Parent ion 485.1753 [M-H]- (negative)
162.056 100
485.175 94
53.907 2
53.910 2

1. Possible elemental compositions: C24H36FO3PS2 (-0.4 ppm), C25H27F5O4 (-0.8 ppm), C15H28F2N8O6S (+1.1 ppm), C18H30N8O4S2 (-1.2 ppm), C26H26N6O2S (-2.5 ppm); 164 CHNOPSFCl formulas within 5 ppm
2. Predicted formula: C26H26N6O2S
3. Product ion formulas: 162.056 C9H8NO2-
4. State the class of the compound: Diazinanes / Piperazines
5. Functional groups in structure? amide; tertiary amine; aniline nitrogen; benzene ring; piperazine; thiophene; pyrimidine
6. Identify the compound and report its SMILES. C=CC(=O)Nc1cccc(Oc2nc(Nc3ccc(N4CCN(C)CC4)cc3)nc3ccsc23)c1
7. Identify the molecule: Olmutinib
8. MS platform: Orbitrap ID-X
9. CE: 20% (normalized)
